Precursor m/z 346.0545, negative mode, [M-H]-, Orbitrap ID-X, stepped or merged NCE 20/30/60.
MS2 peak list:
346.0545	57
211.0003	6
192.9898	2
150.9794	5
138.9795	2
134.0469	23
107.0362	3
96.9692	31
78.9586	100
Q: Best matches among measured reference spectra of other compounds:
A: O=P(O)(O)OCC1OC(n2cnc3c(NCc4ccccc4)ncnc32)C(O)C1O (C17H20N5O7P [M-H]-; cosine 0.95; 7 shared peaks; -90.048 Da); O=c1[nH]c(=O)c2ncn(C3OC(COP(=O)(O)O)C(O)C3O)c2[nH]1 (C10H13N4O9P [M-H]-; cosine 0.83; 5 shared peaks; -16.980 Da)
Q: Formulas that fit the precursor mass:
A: C9H18FN3O6S2 (-0.9 ppm), C9H13ClF3N5O4 (+2.8 ppm), C10H14N5O7P (-3.8 ppm), C14H16Cl2FN3O2 (+4.1 ppm), C13H10FN7O2S (+4.9 ppm); 51 CHNOPSFCl formulas within 5 ppm
Q: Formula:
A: C10H14N5O7P
Q: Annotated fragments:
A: 134.0469 C5H4N5-; 96.9692 H2O4P-; 78.9586 O3P-
Q: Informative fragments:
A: 134.0469 = deprotonated adenine, 96.9692 = dihydrogen phosphate, 78.9586 = metaphosphate
Q: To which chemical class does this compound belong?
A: Nucleosides, nucleotides, and analogues > Purine nucleotides > Purine ribonucleotides
Q: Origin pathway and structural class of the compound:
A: Carbohydrates > Nucleosides > Purine nucleos(t)ides
Q: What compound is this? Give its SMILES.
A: Nc1ncnc2c1ncn2C1OC(COP(=O)(O)O)C(O)C1O
Q: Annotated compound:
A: 5'-adenylic acid
